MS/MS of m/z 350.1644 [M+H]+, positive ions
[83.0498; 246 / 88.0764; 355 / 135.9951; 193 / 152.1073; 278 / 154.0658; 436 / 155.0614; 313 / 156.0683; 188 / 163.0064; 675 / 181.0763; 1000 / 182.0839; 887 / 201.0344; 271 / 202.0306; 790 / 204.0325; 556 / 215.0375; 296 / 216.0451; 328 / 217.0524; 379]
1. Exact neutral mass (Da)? 349.1557
2. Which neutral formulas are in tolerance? C16H23N5O2S (-0.4 ppm), C16H20F5N3 (-1.8 ppm), C15H27NO6S (+3.5 ppm), C18H24ClN3O2 (+4.1 ppm); 51 CHNOPSFCl formulas within 10 ppm
3. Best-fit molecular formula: C18H24ClN3O2
4. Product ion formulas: 182.0839 C12H10N2+, 181.0763 C12H9N2+, 163.0064 C8H4ClN2+
5. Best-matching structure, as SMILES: CCOC1CC(CNc2cc(Cl)ccc2C#N)(N2CCOCC2)C1
6. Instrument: Bruker timsTOF Pro 2
7. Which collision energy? 60 eV
8. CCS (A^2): 183.8
